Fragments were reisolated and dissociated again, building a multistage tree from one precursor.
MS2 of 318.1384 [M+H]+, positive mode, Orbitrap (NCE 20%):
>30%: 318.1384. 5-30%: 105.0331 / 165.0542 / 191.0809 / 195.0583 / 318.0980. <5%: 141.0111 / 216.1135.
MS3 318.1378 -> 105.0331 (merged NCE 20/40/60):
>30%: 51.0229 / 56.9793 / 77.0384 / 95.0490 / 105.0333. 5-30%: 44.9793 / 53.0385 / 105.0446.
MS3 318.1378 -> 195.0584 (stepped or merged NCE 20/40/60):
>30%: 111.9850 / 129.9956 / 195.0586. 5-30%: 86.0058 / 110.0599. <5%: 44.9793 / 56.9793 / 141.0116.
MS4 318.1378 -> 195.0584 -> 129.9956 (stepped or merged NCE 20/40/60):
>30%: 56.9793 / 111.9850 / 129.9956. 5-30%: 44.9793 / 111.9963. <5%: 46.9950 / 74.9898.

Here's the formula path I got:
C15H20N5OS+ -(C6H9N3)-> C9H11N2OS+
formula	C15H19N5OS
smiles	Cc1cnc(N(C)C2CCCN(C(=O)c3cscn3)C2)nc1
